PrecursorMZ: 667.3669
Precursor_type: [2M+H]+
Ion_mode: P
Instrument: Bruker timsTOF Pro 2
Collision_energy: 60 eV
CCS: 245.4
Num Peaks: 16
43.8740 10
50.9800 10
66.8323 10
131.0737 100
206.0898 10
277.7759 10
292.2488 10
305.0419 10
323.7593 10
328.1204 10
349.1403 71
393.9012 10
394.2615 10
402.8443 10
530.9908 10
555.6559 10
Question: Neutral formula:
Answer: C16H23N5O3
Question: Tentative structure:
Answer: CC(C)C(NC(=O)c1cc(CN(C)C)on1)c1nc(C2CC2)no1
Question: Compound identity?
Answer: N-[1-(3-cyclopropyl-1,2,4-oxadiazol-5-yl)-2-methylpropyl]-5-[(dimethylamino)methyl]-1,2-oxazole-3-carboxamide
